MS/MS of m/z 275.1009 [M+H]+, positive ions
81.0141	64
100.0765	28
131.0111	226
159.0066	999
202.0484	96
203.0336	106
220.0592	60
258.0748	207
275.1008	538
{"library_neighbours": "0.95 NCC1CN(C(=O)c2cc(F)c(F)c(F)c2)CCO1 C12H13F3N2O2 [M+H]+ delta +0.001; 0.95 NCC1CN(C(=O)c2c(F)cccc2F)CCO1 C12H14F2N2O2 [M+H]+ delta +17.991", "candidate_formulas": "C8H15N6O3P (-2.6 ppm), C12H13F3N2O2 (+2.6 ppm), C7H20ClN4O3P (-9.2 ppm); 28 CHNOPSFCl formulas within 10 ppm", "formula": "C12H13F3N2O2", "fragments": "258.0748 C12H11F3NO2+, 220.0592 C9H9F3NO2+, 203.0336 C9H6F3O2+, 202.0484 C9H7F3NO+, 159.0066 C7H2F3O+, 131.0111 C6H2F3+", "diagnostic_ions": "100.0765 = methylene-morpholinium", "groups": "amide, primary amine, benzene ring, morpholine, aryl fluoride", "smiles": "C(=O)(c1c(F)cc(F)cc1F)N1CCOC(CN)C1", "instrument": "Bruker timsTOF Pro 2", "collision_energy": "20/40/60 eV combined", "ccs": "155.1"}
